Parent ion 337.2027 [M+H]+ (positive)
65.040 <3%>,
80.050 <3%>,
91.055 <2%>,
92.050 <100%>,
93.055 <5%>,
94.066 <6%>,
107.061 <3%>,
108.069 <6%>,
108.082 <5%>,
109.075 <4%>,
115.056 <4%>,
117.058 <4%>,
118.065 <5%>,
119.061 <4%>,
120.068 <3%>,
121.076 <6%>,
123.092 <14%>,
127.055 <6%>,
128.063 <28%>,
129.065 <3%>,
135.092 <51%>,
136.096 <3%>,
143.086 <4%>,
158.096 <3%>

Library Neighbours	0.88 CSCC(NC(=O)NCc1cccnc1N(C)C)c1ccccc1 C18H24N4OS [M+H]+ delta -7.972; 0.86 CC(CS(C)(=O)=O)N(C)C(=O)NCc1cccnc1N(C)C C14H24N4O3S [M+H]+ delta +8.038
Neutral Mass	336.1950
Candidate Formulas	C20H24N4O (+1.2 ppm), C10H25FN10S (-4.2 ppm), C15H24F4N4 (+5.1 ppm), C17H28N4OS (-8.8 ppm); 27 CHNOPSFCl formulas within 10 ppm
Formula	C20H24N4O
Smiles	c1(N(C)C)ncccc1CNC(=O)N1Cc2ccccc2C2(CC2)C1
Instrument	Bruker timsTOF Pro 2
Collision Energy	60 eV
Ccs	183.8
